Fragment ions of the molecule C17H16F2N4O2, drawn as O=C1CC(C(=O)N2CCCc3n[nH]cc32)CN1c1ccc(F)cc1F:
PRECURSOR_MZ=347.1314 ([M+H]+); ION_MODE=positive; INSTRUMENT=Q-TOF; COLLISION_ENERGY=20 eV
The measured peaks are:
+++ (above 30% of base peak): [178.0980, 206.0931, 347.1320]
++ (5-30%): [124.0874, 142.0468]
Collision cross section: 181.0
